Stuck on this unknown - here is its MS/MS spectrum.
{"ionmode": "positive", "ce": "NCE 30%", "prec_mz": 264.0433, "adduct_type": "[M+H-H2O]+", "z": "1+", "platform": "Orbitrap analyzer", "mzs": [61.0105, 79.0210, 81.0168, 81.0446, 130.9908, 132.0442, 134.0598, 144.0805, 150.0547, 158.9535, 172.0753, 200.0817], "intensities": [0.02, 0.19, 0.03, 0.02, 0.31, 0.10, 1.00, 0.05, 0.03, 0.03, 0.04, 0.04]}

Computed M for [M+H-H2O]+: 264.0433 + 17.0033 = 281.0466
Candidate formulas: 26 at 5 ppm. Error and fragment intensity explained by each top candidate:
C10H13ClFNO5 -0.1 ppm, 72%
C11H11N3O4S -1.6 ppm, 97%
C13H12ClNO4 +3.9 ppm, 65%
C11H11N3O4S is favoured by the fragmentation data (-1.6 ppm; RDBE 8).
Assigned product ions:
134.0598 C8H8NO+, loss of C3H2N2O2S
132.0442 C8H6NO+, loss of C3H4N2O2S
130.9908 C3H3N2O2S+, loss of C8H7NO
Pieces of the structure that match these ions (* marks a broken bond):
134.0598 *C(=O)c1ccccc1N(*)C
132.0442 *C(=O)c1ccccc1N(*)C
130.9908 *S(=O)(=O)c1cn[nH]c1
This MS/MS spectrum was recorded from c1[nH]ncc1S(=O)(=O)N(C)c1ccccc1C(=O)O, which has the formula C11H11N3O4S.
